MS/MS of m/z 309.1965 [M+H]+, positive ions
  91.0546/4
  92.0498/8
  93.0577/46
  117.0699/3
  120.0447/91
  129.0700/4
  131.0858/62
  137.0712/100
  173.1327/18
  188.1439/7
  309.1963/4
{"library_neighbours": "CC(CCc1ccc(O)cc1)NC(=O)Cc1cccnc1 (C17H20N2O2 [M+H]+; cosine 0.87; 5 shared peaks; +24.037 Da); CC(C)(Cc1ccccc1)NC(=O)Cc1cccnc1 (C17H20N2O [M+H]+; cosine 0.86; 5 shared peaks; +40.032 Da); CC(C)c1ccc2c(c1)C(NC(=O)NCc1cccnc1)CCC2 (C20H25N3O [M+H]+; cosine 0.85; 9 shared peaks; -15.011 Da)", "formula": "C20H24N2O", "fragments": "137.0712 C7H9N2O+; 131.0858 C10H11+; 120.0447 C7H6NO+", "smiles": "CC(C)c1ccc2c(c1)C(NC(=O)Cc1cccnc1)CCC2", "instrument": "Bruker timsTOF Pro 2", "collision_energy": "40 eV", "ccs": "189.0"}
